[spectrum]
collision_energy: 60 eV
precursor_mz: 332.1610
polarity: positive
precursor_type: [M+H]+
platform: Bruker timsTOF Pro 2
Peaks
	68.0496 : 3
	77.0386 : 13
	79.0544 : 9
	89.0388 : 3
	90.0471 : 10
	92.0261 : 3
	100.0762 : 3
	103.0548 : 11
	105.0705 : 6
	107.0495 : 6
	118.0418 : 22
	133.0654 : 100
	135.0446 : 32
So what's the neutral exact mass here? 331.1532. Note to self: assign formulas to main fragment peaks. 118.0418 C6H4N3+, 107.0495 C7H7O+, 100.0762 C5H10NO+, 90.0471 C7H6+, 79.0544 C6H7+, 77.0386 C6H5+, 68.0496 C4H6N+. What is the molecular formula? C17H21N3O4. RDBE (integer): 9. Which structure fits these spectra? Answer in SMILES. COc1ccc(-c2cnc(CN3CC(OC)CC3C(N)=O)o2)cc1. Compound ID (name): (2S,4S)-4-methoxy-1-{[5-(4-methoxyphenyl)-1,3-oxazol-2-yl]methyl}pyrrolidine-2-carboxamide.
